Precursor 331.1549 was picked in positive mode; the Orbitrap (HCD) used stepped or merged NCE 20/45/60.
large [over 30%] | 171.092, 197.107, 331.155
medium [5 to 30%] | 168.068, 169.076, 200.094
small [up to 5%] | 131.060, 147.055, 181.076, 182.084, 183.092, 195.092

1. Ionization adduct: [M+H]+
2. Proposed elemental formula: C20H18N4O
3. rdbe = 14
4. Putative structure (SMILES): c1cnc2nc(C3CCN(c4nccc5occc45)CC3)ccc2c1
